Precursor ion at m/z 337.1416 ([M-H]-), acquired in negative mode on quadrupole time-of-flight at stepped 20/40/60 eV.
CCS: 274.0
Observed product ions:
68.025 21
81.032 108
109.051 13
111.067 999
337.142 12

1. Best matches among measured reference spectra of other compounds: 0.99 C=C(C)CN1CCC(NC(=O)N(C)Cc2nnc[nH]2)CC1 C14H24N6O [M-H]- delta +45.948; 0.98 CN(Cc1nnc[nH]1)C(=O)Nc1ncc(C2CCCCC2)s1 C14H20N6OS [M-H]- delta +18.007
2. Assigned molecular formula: C17H18N6O2
3. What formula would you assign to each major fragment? 111.067 C4H7N4-
4. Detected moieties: urea; benzene ring; pyridine
5. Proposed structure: CN(Cc1nnc[nH]1)C(=O)Nc1ccnc(OCc2ccccc2)c1
